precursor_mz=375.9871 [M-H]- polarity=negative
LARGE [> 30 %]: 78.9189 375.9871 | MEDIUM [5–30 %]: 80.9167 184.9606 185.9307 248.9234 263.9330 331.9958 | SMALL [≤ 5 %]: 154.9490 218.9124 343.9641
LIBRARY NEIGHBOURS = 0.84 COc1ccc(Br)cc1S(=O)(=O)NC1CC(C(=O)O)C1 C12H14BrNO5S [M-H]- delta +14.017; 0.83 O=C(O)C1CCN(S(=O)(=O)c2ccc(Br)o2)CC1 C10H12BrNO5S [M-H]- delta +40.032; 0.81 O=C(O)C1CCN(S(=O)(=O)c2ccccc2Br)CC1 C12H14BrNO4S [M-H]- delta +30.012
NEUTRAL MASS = 376.9933
FORMULA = C13H16BrNO5S
SMILES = COc1ccc(Br)cc1S(=O)(=O)N1CCC(C(=O)O)CC1
INSTRUMENT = Bruker timsTOF Pro 2
COLLISION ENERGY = stepped 20/40/60 eV
CCS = 174.2
